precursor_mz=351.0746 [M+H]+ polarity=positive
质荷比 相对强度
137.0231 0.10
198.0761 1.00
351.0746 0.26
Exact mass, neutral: 350.0669
Suggest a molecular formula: C16H15ClN2O5
Functional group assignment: amide, benzene ring, aryl chloride
What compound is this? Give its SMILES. O=C(Nc1cc2c(cc1Cl)OCO2)c1coc(C2CCOCC2)n1
Instrument: Orbitrap ID-X
CE: NCE 20
